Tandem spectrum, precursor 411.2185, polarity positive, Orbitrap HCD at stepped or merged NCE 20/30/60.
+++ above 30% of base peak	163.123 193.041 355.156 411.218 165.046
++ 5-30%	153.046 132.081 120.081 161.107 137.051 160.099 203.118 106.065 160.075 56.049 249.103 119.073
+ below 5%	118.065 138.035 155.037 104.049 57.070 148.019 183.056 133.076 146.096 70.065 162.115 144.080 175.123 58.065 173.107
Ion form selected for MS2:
[M+H]+
Neutral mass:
410.2118
Which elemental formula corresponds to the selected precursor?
C23H28FN4O2+
Which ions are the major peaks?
193.041 C9H6FN2O2+, 165.046 C8H6FN2O+, 163.123 C10H15N2+, 153.046 C7H6FN2O+, 132.081 C9H10N+
Formula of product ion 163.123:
C10H15N2+
Loss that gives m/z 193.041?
C14H22N2
Give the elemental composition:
C23H27FN4O2
How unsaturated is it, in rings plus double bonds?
12
Groups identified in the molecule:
amide; aniline nitrogen; benzene ring; piperazine; pyrazole; aryl fluoride
Translate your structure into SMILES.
CC(C)(C)n1c(=O)c2ccc(F)cc2n1CC(=O)N1CCN(c2ccccc2)CC1
Name:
2-TERT-BUTYL-6-FLUORO-1-[2-OXO-2-(4-PHENYLPIPERAZIN-1-YL)ETHYL]-2,3-DIHYDRO-1H-INDAZOL-3-ONE
